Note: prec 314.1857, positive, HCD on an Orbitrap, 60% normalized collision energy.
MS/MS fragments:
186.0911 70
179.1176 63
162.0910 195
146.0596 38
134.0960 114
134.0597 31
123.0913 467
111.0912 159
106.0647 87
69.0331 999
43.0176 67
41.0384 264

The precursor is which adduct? [M+H]+. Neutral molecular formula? C18H23N3O2. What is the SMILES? CC(=O)c1ccc(NC(=O)C(C)Cn2nc(C)c(C)c2C)cc1.
